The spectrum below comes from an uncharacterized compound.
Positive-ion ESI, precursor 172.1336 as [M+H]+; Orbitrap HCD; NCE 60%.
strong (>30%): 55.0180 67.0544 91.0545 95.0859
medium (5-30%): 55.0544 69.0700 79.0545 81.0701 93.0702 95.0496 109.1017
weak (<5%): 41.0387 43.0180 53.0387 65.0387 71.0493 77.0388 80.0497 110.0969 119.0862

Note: [M+H]+ assumed; M = 172.1336 - 1.0073 = 171.1263 Da.
Only C9H17NO2 fits within 5 ppm (+2.3 ppm, RDBE 2).
Main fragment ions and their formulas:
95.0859 C7H11+, loss of C2H7NO2
95.0496 C6H7O+, loss of C3H11NO
93.0702 C7H9+, loss of C2H9NO2
81.0701 C6H9+, loss of C3H9NO2
67.0544 C5H7+, loss of C4H11NO2
55.0544 C4H7+, loss of C5H11NO2
55.0180 C3H3O+, loss of C6H15NO
Result: gabapentin | C9H17NO2 | NCC1(CC(=O)O)CCCCC1
